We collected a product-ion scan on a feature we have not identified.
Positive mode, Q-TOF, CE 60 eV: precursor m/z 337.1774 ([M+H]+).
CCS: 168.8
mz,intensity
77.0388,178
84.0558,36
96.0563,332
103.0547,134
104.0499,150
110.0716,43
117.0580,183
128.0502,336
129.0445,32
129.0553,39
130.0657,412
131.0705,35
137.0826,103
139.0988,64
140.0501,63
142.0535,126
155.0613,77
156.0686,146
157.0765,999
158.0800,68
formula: C18H20N6O
smiles: Cc1nnc2n1CCN(C(=O)CCc1cnn(-c3ccccc3)c1)C2
name: 1-{3-methyl-5H,6H,7H,8H-[1,2,4]triazolo[4,3-a]pyrazin-7-yl}-3-(1-phenyl-1H-pyrazol-4-yl)propan-1-one
